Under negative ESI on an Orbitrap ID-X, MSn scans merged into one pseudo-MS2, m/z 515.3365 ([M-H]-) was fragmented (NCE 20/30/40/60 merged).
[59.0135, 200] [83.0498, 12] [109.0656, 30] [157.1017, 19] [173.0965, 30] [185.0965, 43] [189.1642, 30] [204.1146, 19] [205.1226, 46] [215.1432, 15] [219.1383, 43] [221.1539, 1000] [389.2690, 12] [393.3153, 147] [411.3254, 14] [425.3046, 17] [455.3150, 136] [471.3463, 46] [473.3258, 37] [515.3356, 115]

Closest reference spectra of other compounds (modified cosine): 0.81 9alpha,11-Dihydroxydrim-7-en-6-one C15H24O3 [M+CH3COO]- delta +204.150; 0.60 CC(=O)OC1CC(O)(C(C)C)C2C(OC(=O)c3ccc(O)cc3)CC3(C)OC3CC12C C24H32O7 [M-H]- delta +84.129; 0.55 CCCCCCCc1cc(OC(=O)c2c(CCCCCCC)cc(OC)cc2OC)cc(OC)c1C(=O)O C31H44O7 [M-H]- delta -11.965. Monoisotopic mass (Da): 516.3451. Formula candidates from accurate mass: C21H50Cl2N8O2 (+0.8 ppm), C26H49ClN4O4 (-0.9 ppm), C25H49FN6S2 (-1.2 ppm), C31H48O6 (-2.5 ppm), C22H50F2N6OS2 (-3.5 ppm); 53 CHNOPSFCl formulas within 5 ppm. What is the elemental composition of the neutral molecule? C31H48O6. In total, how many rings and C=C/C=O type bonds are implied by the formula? 8. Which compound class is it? Lipids and lipid-like molecules > Steroids and steroid derivatives > Steroid esters. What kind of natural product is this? Terpenoids / Triterpenoids / Fusidane triterpenoids. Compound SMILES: C1CC(O)C(C)C2CCC3(C)C(C(O)CC4C(=C(CCC=C(C)C)C(=O)O)C(OC(C)=O)CC43C)C12C. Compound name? fusidic acid. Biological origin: Escherichia coli.
